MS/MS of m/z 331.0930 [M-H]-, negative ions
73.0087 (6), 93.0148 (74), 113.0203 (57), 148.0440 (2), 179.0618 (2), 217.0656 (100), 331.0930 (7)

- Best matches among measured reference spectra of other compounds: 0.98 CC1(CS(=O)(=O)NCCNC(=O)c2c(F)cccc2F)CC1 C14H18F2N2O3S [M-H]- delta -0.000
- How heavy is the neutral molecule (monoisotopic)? 332.1006
- Deduce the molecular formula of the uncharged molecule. C14H18F2N2O3S
- Please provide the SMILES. O=C(NCCNS(=O)(=O)C1CC(C)C1)c1c(F)cccc1F
- MS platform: Bruker timsTOF Pro 2
- Energy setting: stepped 20/40/60 eV
- Collision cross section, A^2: 175.5
